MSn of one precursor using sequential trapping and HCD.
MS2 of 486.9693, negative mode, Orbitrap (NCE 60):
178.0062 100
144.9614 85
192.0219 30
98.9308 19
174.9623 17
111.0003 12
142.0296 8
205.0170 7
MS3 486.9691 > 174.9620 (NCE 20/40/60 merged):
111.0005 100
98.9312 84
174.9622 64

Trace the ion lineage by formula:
C19H14Cl3N2O5S- -(C13H10Cl2N2O3)-> C6H4ClO2S-
adduct: [M-H]-
formula: C19H15Cl3N2O5S
smiles: O=C(O)c1cc2c(Cl)c(N3CCN(S(=O)(=O)c4c(Cl)cccc4Cl)CC3)ccc2o1
name: Vonafexor
